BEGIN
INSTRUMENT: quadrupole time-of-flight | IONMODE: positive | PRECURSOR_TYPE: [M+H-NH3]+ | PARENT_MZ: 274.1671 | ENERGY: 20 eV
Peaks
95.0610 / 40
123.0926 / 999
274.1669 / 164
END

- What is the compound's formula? C14H22N6O
- Give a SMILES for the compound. CCn1ccnc1C(C)NC(=O)c1cc(C(C)(C)N)n[nH]1
